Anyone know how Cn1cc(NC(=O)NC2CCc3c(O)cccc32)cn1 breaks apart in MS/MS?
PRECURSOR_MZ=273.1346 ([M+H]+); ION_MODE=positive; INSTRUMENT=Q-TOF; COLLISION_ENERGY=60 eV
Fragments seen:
Strong:
105.0705 / 77.0392 / 103.0547 / 79.0548 / 124.0510 / 133.0654
Medium:
115.0543 / 69.0456 / 81.0453 / 107.0496 / 82.0529 / 96.0561 / 131.0496 / 97.0402 / 109.0276 / 94.0419
Collision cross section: 169.5
